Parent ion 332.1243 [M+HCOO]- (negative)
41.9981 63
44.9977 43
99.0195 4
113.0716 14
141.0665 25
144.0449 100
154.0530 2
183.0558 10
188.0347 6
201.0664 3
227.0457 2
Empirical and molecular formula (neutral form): C15H17N3O3
Any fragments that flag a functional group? 41.9981 = cyanate
functional_groups: amide; pyridine; furan
SMILES: CC(C)NC(=O)CNC(=O)c1ccnc(-c2ccco2)c1
Instrument: Orbitrap ID-X
Collision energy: 60% (normalized)
